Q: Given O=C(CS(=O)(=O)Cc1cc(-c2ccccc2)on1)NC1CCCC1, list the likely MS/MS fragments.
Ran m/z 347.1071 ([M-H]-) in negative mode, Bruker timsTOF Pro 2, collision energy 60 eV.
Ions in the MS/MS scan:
mz:172.0785 int:4;
mz:172.0742 int:3;
mz:158.0649 int:4 (C7H12NOS-);
mz:157.0544 int:34;
mz:148.0472 int:5;
mz:148.0419 int:6;
mz:148.0079 int:2 (C4H6NO3S-);
mz:144.0491 int:13 (C6H10NOS-);
mz:144.0429 int:10;
mz:126.0928 int:100 (C7H12NO-);
mz:126.0353 int:10 (C9H4N-);
mz:119.0500 int:3;
mz:116.0514 int:7 (C8H6N-);
mz:111.9997 int:4;
mz:103.0551 int:7;
mz:102.0353 int:61;
mz:77.0402 int:4 (C6H5-);
mz:65.9987 int:3 (C3NO-);
mz:63.9628 int:28 (O2S-)
CCS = 181.1
